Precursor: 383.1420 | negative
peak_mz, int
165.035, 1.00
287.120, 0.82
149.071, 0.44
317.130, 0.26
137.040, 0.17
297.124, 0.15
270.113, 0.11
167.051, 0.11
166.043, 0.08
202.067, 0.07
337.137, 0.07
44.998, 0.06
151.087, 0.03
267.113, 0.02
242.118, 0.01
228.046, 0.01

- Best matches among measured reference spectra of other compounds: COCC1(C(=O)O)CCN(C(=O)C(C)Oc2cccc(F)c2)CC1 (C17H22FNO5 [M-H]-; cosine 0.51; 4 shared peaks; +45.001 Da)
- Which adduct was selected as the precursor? [M+HCOO]-
- what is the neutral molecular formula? C17H20F2N2O3
- Deduce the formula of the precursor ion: C18H21F2N2O5-
- Precursor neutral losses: CH2O2 (formic acid from the adduct) to 337.137
- Give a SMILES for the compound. CC(C)N1C(=O)CCC1C(=O)NC1(c2c(F)cccc2F)COC1
- What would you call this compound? (2S)-N-[3-(2,6-difluorophenyl)oxetan-3-yl]-5-oxo-1-(propan-2-yl)pyrrolidine-2-carboxamide
- Which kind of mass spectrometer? Orbitrap ID-X
- CE: NCE 20%
